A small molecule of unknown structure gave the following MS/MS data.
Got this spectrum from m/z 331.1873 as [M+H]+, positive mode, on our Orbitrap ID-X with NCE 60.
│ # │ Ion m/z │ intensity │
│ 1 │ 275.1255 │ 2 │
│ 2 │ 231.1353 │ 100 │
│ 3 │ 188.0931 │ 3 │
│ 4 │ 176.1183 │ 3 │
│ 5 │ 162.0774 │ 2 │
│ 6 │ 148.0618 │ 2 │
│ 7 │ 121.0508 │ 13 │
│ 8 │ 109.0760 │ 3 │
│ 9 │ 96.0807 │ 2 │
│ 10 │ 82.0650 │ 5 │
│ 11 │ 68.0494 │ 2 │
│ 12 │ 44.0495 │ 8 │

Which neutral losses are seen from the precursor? C5H8O2 (C5H8O2 (Boc group as isobutene + CO2)) to 231.1353. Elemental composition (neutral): C16H22N6O2. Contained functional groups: aniline nitrogen; carbamate; pyrrolidine. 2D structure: CC(C)(C)OC(=O)N1CC2CN(c3ccc4nncn4n3)CC2C1.
